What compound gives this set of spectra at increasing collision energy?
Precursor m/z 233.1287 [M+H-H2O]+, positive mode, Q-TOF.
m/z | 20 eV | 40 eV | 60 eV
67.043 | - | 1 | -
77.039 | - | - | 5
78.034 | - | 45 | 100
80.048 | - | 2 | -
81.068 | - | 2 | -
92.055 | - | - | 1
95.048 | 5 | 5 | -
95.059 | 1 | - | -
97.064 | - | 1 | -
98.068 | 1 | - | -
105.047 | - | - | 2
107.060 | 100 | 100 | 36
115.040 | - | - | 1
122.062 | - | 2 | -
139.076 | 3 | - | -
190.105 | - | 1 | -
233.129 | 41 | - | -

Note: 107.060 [C6H7N2+] is the top peak at low CE, replaced by 78.034 [C5H4N+] once the energy is high.
Q: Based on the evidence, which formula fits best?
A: C13H18N2O3
Q: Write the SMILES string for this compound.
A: O=C(O)C(CNc1ccccn1)C1CCOCC1
Q: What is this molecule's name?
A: 2-(oxan-4-yl)-3-[(pyridin-2-yl)amino]propanoic acid
